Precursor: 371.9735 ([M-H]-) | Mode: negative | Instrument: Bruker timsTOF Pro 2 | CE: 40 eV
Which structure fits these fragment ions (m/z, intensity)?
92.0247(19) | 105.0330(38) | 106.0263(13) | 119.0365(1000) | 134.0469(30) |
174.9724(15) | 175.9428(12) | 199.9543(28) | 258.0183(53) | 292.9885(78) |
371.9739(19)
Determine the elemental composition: C12H9Cl2N5O3S
Report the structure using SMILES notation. c1cnc2nc(NS(=O)(=O)c3ccc(OC)c(Cl)c3Cl)nn2c1
Best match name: 2,3-dichloro-4-methoxy-N-{[1,2,4]triazolo[1,5-a]pyrimidin-2-yl}benzene-1-sulfonamide
